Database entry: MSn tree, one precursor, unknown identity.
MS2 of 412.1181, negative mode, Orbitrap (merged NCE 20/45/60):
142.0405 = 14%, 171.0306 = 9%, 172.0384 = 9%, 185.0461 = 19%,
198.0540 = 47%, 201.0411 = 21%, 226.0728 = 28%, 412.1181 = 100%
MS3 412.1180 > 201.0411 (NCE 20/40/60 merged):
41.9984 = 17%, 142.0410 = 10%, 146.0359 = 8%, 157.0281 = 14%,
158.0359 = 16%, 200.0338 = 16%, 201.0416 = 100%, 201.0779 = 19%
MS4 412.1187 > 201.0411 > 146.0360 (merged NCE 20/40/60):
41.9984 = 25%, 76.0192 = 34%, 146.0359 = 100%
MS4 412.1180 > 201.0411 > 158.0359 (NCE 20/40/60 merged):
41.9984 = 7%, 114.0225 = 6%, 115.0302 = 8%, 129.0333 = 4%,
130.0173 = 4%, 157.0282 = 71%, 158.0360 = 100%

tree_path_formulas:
C20H19ClN5O3- -(C11H14ClNO)-> C9H5N4O2- -(C2HNO)-> C7H4N3O-
C20H19ClN5O3- -(C11H14ClNO)-> C9H5N4O2- -(CHNO)-> C8H4N3O-
{"adduct": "[M-H]-", "formula": "C20H20ClN5O3", "smiles": "CC(c1ccccc1Cl)N1CCN(c2cc3nc[nH]c(=O)c3cc2[N+](=O)[O-])CC1"}
